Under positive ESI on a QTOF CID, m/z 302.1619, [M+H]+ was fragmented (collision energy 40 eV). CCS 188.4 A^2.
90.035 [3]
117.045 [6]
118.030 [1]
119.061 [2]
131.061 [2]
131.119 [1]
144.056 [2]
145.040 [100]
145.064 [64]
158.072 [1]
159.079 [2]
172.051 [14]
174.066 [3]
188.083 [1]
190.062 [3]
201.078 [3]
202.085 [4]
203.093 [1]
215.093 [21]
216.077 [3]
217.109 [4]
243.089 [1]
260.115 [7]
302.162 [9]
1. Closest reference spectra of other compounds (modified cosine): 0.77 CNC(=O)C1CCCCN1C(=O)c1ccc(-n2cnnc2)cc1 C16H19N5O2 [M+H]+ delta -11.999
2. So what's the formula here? C15H19N5O2
3. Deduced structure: CC(C)NC(=O)CN(C)C(=O)c1ccc(-n2cncn2)cc1
4. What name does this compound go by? 2-{N-methyl-1-[4-(1H-1,2,4-triazol-1-yl)phenyl]formamido}-N-(propan-2-yl)acetamide
